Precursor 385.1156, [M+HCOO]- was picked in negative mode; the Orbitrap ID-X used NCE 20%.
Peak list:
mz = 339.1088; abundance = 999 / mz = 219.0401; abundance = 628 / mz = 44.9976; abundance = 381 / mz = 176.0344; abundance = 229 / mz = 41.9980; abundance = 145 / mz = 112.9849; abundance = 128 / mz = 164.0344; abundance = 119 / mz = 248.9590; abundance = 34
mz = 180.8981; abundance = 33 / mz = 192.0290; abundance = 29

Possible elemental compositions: C17H22ClFN2S (-0.7 ppm), C17H16N4O4 (+0.7 ppm), C12H17ClN8O2 (+3.2 ppm), C19H23Cl2F (+3.9 ppm), C18H17FN4S (+4.7 ppm); 34 CHNOPSFCl formulas within 5 ppm
Chemical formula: C17H16N4O4
Ion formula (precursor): C18H17N4O6-
MS2 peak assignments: 339.1088 C17H15N4O4-; 44.9976 CHO2-; 41.9980 CNO-
Report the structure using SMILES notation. CCn1cccc1-c1noc(CNC(=O)c2ccc3c(c2)OCO3)n1
